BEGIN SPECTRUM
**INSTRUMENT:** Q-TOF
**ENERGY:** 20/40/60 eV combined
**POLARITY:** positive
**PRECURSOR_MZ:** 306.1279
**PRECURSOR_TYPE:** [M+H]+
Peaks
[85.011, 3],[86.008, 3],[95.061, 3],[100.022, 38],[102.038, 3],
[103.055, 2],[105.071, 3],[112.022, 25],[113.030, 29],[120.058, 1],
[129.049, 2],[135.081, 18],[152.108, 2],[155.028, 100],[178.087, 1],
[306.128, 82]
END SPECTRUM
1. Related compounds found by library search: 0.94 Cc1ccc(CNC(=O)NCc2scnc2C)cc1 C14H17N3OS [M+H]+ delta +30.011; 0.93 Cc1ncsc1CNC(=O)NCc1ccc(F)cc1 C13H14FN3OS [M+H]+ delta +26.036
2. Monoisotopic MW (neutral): 305.1198
3. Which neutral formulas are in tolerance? C15H19N3O2S (+2.7 ppm), C7H15F4N7O2 (-5.6 ppm), C17H17F2NO2 (-6.9 ppm); 40 CHNOPSFCl formulas within 10 ppm
4. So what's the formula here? C15H19N3O2S
5. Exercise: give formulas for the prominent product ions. 155.028 C6H7N2OS+; 135.081 C9H11O+; 113.030 C5H7NS+; 112.022 C5H6NS+; 105.071 C8H9+; 100.022 C4H6NS+; 86.008 C3H4NS+
6. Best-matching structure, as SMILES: COc1ccc(CCNC(=O)NCc2scnc2C)cc1
